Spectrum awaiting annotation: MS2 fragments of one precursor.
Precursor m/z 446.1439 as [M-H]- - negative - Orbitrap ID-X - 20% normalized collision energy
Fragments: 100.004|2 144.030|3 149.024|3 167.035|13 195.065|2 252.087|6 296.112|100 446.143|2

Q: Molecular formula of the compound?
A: C22H25NO9
Q: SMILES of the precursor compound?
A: Cc1cc(OC(=O)c2c(C)c(C)c(O)c(C)c2O)cc(O)c1C(=O)NC(C(=O)O)C(C)O
